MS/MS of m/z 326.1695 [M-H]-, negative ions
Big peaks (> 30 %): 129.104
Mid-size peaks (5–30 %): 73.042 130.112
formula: C16H23F2N3O2
smiles: CCC(NC(=O)NCC(=O)NC(C)(C)C)c1cc(F)ccc1F
instrument: Bruker timsTOF Pro 2
collision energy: 40 eV
ccs: 177.8
